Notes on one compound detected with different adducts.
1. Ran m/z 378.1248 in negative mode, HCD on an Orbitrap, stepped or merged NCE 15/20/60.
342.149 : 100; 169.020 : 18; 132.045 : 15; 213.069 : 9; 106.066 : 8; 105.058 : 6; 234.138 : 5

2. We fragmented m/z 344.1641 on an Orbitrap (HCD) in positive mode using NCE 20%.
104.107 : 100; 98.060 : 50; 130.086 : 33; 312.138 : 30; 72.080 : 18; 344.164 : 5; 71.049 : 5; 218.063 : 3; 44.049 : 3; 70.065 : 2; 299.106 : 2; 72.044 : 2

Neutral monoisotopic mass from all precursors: 343.1554 from 378.1248 as [M+Cl]-; 343.1568 from 344.1641 as [M+H]+.
Question: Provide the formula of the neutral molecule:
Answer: C15H25N3O4S
Question: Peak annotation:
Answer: from the [M+Cl]- precursor, 342.149 C15H24N3O4S-, 132.045 C8H6NO-, 106.066 C7H8N-, 105.058 C7H7N-
Question: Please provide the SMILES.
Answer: COCCCN(C)C(=O)Nc1ccc(S(=O)(=O)N(C)C)c(C)c1
